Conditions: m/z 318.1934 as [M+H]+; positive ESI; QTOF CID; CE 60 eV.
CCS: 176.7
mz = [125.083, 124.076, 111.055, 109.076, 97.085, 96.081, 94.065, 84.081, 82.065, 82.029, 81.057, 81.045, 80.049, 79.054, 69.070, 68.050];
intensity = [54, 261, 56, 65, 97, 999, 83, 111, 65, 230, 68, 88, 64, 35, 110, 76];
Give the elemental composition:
C16H23N5O2
Record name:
2-{2-[(3,5-dimethyl-1H-pyrazol-1-yl)methyl]pyrrolidin-1-yl}-N-(3-methyl-1,2-oxazol-5-yl)acetamide
What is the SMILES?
Cc1cc(NC(=O)CN2CCCC2Cn2nc(C)cc2C)on1
